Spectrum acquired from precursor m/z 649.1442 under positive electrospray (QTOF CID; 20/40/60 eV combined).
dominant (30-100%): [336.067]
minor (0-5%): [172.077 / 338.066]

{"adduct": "[2M+Na]+", "formula": "C17H15NO3S", "fragments": "336.067 C17H15NNaO3S+", "smiles": "Cc1ccc(-c2nc(CS(=O)(=O)c3ccccc3)co2)cc1"}
